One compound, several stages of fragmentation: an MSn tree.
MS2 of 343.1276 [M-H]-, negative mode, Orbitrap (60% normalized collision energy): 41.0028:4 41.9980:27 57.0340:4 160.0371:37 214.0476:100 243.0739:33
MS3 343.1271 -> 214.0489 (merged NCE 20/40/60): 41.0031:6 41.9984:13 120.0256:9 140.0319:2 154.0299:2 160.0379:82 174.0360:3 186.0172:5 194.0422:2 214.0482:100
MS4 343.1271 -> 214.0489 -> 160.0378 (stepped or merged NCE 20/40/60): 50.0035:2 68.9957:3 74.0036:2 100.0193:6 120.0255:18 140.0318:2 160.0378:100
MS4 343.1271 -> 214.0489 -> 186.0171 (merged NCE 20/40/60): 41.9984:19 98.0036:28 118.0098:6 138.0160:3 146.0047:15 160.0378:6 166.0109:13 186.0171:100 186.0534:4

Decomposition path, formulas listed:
C16H18F3N2O3- -(C6H11NO2)-> C10H7F3NO- -(C3H2O)-> C7H5F3N-
C16H18F3N2O3- -(C6H11NO2)-> C10H7F3NO- -(C2H4)-> C8H3F3NO-
{"formula": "C16H19F3N2O3", "smiles": "CC(C)(C)OC(=O)N1CC(C(=O)Nc2cccc(C(F)(F)F)c2)C1"}
